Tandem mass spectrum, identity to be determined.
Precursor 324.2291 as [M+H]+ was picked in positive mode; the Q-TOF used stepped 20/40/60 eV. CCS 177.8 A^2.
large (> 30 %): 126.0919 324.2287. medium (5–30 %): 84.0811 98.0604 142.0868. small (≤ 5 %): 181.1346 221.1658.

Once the [M+H]+ adduct is accounted for, M = 324.2291 - 1.0073 = 323.2218 Da.
10 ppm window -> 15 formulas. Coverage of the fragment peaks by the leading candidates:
C10H29N9OS +0.8 ppm, 96%
C17H29N3O3 +2.9 ppm, 100%
C11H30N7O2P +6.1 ppm, 97%
C10H26FN9O2 +7.7 ppm, 97%
C12H27F2N7O -8.3 ppm, 84%
The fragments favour C17H29N3O3 (+2.9 ppm; RDBE 5).
Interpreting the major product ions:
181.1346 C10H17N2O+, loss of C7H13NO2
142.0868 C7H12NO2+, loss of C10H18N2O
126.0919 C7H12NO+, loss of C10H18N2O2
98.0604 C5H8NO+, loss of C12H22N2O2
84.0811 C5H10N+, loss of C12H20N2O3
With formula C17H29N3O3, the structure that explains the spectrum is CC(=O)N(CC1CCCN1CC(O)CN1CCCC1=O)C1CC1.
Stereoisomers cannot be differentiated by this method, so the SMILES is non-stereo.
